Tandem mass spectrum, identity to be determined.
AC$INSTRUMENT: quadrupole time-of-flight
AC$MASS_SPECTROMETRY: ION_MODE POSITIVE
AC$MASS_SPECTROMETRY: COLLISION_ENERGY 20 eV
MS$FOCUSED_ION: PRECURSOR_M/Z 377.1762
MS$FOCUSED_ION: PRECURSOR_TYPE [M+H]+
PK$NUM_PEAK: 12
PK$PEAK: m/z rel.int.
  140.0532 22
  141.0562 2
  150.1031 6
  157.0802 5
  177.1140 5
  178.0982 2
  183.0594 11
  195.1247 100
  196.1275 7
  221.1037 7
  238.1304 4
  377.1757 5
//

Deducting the [M+H]+ adduct from the precursor gives 377.1762 - 1.0073 = 376.1689 Da.
Elemental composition C17H24N6O2S (+2.1 ppm, RDBE 9), picked from 91 formulas within 10 ppm.
Major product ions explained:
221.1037 C10H13N4O2+, loss of C7H12N2S
195.1247 C9H15N4O+, loss of C8H10N2OS
183.0594 C8H11N2OS+, loss of C9H14N4O
150.1031 C8H12N3+, loss of C9H13N3O2S
140.0532 C7H10NS+, loss of C10H15N5O2
The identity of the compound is Cc1csc(C(C)(C)NC(=O)NC2CCCN(c3ccn(C)n3)C2=O)n1, formula C17H24N6O2S.
